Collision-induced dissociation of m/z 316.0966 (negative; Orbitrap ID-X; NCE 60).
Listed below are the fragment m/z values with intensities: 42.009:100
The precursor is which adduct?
[M-H]-
Which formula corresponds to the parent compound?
C15H16ClN5O
What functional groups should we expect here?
benzene ring; furan; aryl chloride
What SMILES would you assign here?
CCCn1nnnc1NCc1ccc(-c2ccccc2Cl)o1
Which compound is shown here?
N-{[5-(2-chlorophenyl)furan-2-yl]methyl}-1-propyl-1H-tetrazol-5-amine
